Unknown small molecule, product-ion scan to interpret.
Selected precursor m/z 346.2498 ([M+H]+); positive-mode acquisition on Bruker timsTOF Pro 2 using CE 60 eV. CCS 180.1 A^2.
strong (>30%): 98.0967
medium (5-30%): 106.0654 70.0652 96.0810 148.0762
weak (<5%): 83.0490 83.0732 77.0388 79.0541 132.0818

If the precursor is [M+H]+, then M = 346.2498 - 1.0073 = 345.2425 Da.
We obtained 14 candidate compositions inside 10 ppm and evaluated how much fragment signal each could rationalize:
C13H31N9S +0.6 ppm, 99%
C20H31N3O2 +2.6 ppm, 100%
C13H28FN9O +7.1 ppm, 96%
C15H29F2N7 -7.9 ppm, 95%
Fragment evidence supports C20H31N3O2 and C13H31N9S equally; accepted formula C20H31N3O2 at +2.6 ppm with RDBE 7.
Assign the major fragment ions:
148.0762 C9H10NO+, loss of C11H22N2O
106.0654 C7H8N+, loss of C13H24N2O2
98.0967 C6H12N+, loss of C14H20N2O2
96.0810 C6H10N+, loss of C14H22N2O2
70.0652 C4H8N+, loss of C16H24N2O2
Pretty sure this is CC(=O)Nc1cccc(CN(C)C2CCN(CC3CCOC3)CC2)c1 - formula checks out as C20H31N3O2.
